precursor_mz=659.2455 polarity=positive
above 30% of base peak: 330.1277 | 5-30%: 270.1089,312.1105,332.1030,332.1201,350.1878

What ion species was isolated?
[2M+H]+
What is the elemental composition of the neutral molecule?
C17H19N3O2S
Instrument:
Bruker timsTOF Pro 2
Which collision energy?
stepped 20/40/60 eV
Collision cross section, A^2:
244.3
